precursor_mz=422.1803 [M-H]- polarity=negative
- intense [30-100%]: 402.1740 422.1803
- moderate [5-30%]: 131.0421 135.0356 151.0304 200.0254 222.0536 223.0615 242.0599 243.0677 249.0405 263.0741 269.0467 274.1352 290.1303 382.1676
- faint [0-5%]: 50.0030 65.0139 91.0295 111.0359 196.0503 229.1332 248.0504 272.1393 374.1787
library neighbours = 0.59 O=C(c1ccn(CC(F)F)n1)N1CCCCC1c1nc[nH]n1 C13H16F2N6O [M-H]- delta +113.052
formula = C20H24F3N5O2
precursor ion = C20H23F3N5O2-
neutral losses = FH (hydrogen fluoride) to 402.1740
groups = amide, tertiary amine, benzene ring, piperidine, pyrazole, aryl fluoride
smiles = CC1CCCCN1CC(=O)Nc1ccc(F)c(NC(=O)c2cnn(C)c2C(F)F)c1
instrument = Orbitrap ID-X
collision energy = merged NCE 20/30/60
